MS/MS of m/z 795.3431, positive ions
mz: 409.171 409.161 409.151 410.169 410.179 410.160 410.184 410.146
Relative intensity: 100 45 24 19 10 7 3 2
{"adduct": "[2M+Na]+", "formula": "C20H26N4O2S", "instrument": "Bruker timsTOF Pro 2", "collision_energy": "20 eV", "ccs": "264.9"}
